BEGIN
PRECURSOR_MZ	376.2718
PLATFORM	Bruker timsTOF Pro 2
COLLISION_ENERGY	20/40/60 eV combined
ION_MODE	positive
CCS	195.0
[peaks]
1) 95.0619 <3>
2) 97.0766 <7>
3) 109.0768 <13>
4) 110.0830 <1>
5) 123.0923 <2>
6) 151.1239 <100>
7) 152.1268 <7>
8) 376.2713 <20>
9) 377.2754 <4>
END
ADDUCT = [M+H]+
FORMULA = C20H33N5O2
SMILES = CC(C)c1noc(C(NCc2cn(C)nc2C(C)(C)C)C2CCOCC2)n1
